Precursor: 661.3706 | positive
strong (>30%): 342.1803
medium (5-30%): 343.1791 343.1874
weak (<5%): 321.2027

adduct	[2M+Na]+
formula	C17H25N3O3
instrument	Bruker timsTOF Pro 2
collision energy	20 eV
ccs	249.4
